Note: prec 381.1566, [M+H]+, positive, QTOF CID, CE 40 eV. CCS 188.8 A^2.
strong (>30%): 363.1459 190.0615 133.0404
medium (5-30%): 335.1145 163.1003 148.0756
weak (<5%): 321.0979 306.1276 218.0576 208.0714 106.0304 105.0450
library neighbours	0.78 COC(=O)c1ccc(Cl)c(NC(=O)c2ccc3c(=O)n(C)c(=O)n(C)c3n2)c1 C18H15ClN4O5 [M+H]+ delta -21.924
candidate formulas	C20H20N4O4 (+2.3 ppm), C10H21FN10O3S (-2.5 ppm), C11H26ClFN4O7 (+5.0 ppm), C16H26ClFN2O5 (-5.5 ppm), C10H24N10O2S2 (-8.4 ppm); 110 CHNOPSFCl formulas within 10 ppm
formula	C20H20N4O4
smiles	CC1CCN(C(=O)c2ccc3c(=O)n(C)c(=O)n(C)c3n2)c2c(O)cccc21
